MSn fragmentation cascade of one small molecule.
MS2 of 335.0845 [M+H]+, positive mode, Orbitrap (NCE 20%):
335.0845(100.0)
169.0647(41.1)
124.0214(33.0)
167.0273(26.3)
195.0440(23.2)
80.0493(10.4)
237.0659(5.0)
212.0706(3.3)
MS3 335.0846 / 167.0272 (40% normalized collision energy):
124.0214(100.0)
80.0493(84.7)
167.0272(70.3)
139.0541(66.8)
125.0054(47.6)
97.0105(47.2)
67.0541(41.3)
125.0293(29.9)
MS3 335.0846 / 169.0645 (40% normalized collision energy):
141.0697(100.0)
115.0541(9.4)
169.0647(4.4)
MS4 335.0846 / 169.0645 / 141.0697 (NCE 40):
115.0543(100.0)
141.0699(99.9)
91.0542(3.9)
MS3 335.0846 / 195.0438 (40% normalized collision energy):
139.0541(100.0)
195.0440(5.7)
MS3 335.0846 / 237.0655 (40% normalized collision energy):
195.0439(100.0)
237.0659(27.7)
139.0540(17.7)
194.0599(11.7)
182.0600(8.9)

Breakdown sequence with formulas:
C19H15N2O2S+, minus C12H8O gives C7H7N2OS+
C19H15N2O2S+, minus C7H6N2OS gives C12H9O+, minus CO gives C11H9+
C19H15N2O2S+, minus C6H8N2S gives C13H7O2+
C19H15N2O2S+, minus C5H6S gives C14H9N2O2+
formula	C19H14N2O2S
smiles	Cc1ccsc1C=NNC(=O)c1cc2c(ccc3ccccc32)o1
